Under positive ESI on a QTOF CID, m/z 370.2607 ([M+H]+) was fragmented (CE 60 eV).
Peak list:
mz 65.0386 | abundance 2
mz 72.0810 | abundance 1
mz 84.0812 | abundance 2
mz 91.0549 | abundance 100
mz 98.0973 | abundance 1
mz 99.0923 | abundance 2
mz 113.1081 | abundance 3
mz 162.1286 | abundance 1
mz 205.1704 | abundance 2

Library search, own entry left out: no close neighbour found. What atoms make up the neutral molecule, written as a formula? C21H31N5O. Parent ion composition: C21H32N5O+. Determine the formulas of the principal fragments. 91.0549 C7H7+. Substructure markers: 91.0549 = benzyl/tropylium. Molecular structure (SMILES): N1(Cc2ccccc2)CCCN(C(=O)Nc2cnn(CC(C)C)c2)C(C)C1.
